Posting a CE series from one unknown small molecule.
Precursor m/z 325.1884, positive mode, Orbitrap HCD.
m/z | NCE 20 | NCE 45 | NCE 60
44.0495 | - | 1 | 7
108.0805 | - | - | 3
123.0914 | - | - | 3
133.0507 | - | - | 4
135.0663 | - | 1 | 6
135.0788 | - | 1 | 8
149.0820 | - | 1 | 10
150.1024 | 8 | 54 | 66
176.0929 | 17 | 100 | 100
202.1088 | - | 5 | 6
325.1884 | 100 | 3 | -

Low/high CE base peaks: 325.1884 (C16H21N8+) / 176.0929 (C8H10N5+).
- The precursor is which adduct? [M+H]+
- Give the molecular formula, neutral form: C16H20N8
- Assigned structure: CCc1cnc(N2CCN(c3ncnc4c3ncn4C)CC2)nc1
- Substance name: 6-[4-(5-ethylpyrimidin-2-yl)piperazin-1-yl]-9-methyl-9H-purine
